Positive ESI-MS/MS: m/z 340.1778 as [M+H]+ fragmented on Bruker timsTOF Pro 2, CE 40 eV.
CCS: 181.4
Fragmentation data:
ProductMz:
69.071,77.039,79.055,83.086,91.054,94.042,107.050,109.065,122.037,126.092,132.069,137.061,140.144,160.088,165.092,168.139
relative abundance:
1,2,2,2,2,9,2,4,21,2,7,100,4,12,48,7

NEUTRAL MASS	339.1695
PRECURSOR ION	C18H22N5O2+
FORMULA	C18H21N5O2
GROUPS	methoxy, aniline nitrogen, benzene ring
SMILES	CCOc1cc(CNc2cccc(-n3nnnc3C)c2)ccc1OC
